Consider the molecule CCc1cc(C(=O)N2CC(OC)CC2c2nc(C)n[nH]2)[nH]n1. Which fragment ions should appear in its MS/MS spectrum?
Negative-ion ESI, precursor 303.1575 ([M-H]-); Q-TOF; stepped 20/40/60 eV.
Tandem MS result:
+++ above 30% of base peak: m/z 138.0670 [C6H8N3O-], 303.1572 [C14H19N6O2-]
++ 5-30%: m/z 95.0611 [C5H7N2-], 122.0718 [C6H8N3-], 132.0564 [C7H6N3-], 149.0834 [C7H9N4-], 164.0826 [C8H10N3O-], 228.1253, 271.1313 [C13H15N6O-]
+ below 5%: m/z 120.0560 [C6H6N3-], 181.1097 [C8H13N4O-], 288.1335 [C13H16N6O2-]
